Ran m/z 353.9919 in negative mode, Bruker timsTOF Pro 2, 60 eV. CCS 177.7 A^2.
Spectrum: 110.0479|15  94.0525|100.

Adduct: [M-H]-
Neutral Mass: 354.9990
Precursor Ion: C13H13BrN3O2S-
Fragments: 94.0525 C5H6N2-
Formula: C13H14BrN3O2S
Rdbe: 8
Groups: aniline nitrogen, sulfonamide, benzene ring, pyrazole, aryl bromide
Smiles: Cc1n[nH]c(C)c1S(=O)(=O)N1CCc2c(Br)cccc21
